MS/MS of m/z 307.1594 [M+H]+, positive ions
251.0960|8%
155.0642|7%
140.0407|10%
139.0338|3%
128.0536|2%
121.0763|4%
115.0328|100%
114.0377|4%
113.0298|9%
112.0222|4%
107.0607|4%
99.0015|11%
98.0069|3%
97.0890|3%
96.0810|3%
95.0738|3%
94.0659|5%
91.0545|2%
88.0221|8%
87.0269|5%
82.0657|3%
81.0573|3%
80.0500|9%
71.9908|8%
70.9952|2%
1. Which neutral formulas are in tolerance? C12H23FN4O2S (-1.5 ppm), C15H28ClO2P (+1.9 ppm), C15H22N4OS (+2.3 ppm), C20H19FN2 (-3.6 ppm); 26 CHNOPSFCl formulas within 10 ppm
2. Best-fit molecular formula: C15H22N4OS
3. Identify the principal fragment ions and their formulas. 251.0960 C11H15N4OS+, 96.0810 C6H10N+, 94.0659 C6H8N+, 82.0657 C5H8N+, 81.0573 C5H7N+, 80.0500 C5H6N+
4. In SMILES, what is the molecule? CC(C)(C)c1cn2nc(N3CCC4(CCOC4)C3)sc2n1
5. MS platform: Bruker timsTOF Pro 2
6. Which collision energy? 60 eV
7. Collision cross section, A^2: 177.8
